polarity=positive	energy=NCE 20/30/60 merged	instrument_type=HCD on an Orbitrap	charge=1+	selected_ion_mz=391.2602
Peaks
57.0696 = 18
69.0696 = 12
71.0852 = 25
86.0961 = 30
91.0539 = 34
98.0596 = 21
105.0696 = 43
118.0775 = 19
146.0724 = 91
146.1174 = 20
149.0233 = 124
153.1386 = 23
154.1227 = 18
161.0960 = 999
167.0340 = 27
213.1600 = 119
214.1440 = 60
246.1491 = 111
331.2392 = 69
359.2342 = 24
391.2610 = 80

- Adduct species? [M+H]+
- Molecular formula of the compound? C22H34N2O4
- Proposed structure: COC(=O)C(CC(C)C)NC(=O)CCCNC(=O)c1ccc(C(C)(C)C)cc1
